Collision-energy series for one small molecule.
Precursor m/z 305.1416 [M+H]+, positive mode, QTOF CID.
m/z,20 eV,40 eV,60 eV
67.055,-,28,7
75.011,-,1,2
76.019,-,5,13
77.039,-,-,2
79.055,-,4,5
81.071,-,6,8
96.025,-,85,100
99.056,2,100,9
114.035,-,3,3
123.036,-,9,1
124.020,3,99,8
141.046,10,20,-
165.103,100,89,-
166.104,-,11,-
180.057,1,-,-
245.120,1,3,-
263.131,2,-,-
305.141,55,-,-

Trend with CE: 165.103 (C9H13N2O+) dominant early, 96.025 (C5H3FN+) dominant late.
1. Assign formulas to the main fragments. 165.103 C9H13N2O+, 141.046 C6H6FN2O+, 124.020 C6H3FNO+, 99.056 C4H7N2O+, 96.025 C5H3FN+, 67.055 C5H7+
2. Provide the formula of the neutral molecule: C15H17FN4O2
3. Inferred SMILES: Cc1nnc(CC2CCC(NC(=O)c3ncccc3F)C2)o1
